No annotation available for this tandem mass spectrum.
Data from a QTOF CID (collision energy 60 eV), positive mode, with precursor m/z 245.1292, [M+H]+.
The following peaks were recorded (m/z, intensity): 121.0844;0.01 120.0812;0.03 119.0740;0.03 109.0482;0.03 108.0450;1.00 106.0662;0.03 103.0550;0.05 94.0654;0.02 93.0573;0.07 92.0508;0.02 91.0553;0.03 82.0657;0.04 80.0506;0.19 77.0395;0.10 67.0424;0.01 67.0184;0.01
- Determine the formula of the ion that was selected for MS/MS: C14H17N2O2+
- Annotate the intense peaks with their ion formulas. 108.0450 C6H6NO+, 103.0550 C8H7+, 93.0573 C6H7N+, 80.0506 C5H6N+, 77.0395 C6H5+
- How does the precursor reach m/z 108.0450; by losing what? C8H11NO
- Which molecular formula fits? C14H16N2O2
- Output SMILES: Cc1[nH]ccc1C(=O)Nc1ccc(CCO)cc1
